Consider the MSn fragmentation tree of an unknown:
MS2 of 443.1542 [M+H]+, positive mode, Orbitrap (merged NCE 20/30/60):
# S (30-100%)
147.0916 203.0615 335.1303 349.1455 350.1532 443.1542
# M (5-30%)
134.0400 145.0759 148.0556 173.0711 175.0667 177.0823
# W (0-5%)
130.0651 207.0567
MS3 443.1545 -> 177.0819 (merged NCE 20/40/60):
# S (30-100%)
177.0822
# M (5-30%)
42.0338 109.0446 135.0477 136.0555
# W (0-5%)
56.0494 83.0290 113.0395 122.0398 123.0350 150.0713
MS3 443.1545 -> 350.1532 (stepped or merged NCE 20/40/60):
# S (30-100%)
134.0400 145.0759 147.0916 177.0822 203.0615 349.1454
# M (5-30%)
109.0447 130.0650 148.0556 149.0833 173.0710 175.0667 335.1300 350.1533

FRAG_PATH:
C22H24FN4O3S+ -(C12H14N2O3S)-> C10H10FN2+
{"formula": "C22H23FN4O3S", "smiles": "CCS(=O)(=O)N1CCCc2cc(NC(=O)c3cc(-c4ccc(F)cc4)nn3C)ccc21"}
